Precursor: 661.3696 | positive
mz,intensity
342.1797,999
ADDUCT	[2M+Na]+
FORMULA	C17H25N3O3
INSTRUMENT	Bruker timsTOF Pro 2
COLLISION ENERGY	40 eV
CCS	252.1
